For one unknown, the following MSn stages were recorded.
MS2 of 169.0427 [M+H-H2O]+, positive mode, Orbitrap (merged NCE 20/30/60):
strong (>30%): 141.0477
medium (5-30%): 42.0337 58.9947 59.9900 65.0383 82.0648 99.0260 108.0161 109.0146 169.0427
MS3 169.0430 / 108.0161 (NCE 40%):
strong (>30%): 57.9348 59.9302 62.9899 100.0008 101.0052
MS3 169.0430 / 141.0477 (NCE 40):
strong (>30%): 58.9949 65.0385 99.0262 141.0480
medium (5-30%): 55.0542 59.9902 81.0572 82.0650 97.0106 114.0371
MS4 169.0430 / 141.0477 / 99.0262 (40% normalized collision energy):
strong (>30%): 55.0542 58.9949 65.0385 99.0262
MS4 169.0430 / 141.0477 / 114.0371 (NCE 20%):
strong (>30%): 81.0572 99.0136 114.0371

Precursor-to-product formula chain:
C7H9N2OS+, minus CO gives C6H9N2S+, minus CH2N2 gives C5H7S+
C7H9N2OS+, minus CO gives C6H9N2S+, minus CHN gives C5H8NS+
Formula	C7H10N2O2S
Smiles	CC(C)c1sc(N)nc1C(=O)O
